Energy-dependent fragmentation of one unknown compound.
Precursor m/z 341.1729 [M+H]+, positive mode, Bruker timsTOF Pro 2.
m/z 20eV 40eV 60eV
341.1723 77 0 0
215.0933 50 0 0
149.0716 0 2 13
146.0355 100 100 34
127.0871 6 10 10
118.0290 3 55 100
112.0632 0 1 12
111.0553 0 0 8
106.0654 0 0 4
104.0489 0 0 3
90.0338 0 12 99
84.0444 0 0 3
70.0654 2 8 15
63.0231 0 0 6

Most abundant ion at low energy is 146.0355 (C7H4N3O+); at high energy it is 118.0290 (C7H4NO+).
Question: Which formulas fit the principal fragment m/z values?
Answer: 215.0933 C11H11N4O+, 149.0716 C8H9N2O+, 146.0355 C7H4N3O+, 127.0871 C6H11N2O+, 118.0290 C7H4NO+, 90.0338 C6H4N+, 70.0654 C4H8N+
Question: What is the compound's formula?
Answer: C17H20N6O2
Question: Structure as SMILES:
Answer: COc1c(C2CCCN2C(=O)c2ccc3[nH]nnc3c2)c(C)nn1C
Question: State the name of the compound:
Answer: 5-[2-(5-methoxy-1,3-dimethyl-1H-pyrazol-4-yl)pyrrolidine-1-carbonyl]-1H-1,2,3-benzotriazole
